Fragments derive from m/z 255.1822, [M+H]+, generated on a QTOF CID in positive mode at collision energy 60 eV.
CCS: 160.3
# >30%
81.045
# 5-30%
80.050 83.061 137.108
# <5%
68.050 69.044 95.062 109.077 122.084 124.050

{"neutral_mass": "254.1743", "precursor_ion": "C12H23N4O2+", "fragments": "137.108 C8H13N2+; 83.061 C4H7N2+; 81.045 C4H5N2+", "formula": "C12H22N4O2", "rdbe": "4", "groups": "alcohol, urea, imidazole", "smiles": "CC(C)Cn1ccnc1CNC(=O)NC(C)CO", "name": "3-(1-hydroxypropan-2-yl)-1-{[1-(2-methylpropyl)-1H-imidazol-2-yl]methyl}urea"}
